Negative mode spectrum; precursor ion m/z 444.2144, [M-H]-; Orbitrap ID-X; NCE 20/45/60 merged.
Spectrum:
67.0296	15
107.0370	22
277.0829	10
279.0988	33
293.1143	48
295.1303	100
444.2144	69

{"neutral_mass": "445.2226", "fragments": "295.1303 C15H15N6O-; 293.1143 C15H13N6O-; 279.0988 C14H11N6O-", "formula": "C24H27N7O2", "groups": "methoxy, aniline nitrogen, benzene ring, piperazine, pyrazole, pyrimidine", "smiles": "COc1cccc(Nc2nc(N3CCN(c4ccccc4OC)CC3)nc3c2cnn3C)c1"}
